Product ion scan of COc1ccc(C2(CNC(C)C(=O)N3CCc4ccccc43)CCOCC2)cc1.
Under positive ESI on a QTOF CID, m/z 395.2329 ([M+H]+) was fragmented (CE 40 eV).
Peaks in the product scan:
120.0813(355) [C8H10N+] 121.0653(590) [C8H9O+] 144.0577(273) [C10H8O+] 146.0729(102) [C10H10O+] 158.0733(149) [C11H10O+] 159.0810(985) [C11H11O+] 161.0968(339) [C11H13O+] 172.0889(179) [C12H12O+] 175.1124(133) [C12H15O+] 187.1124(999) [C13H15O+] 205.1232(124) [C13H17O2+] 248.1653(123) [C15H22NO2+]
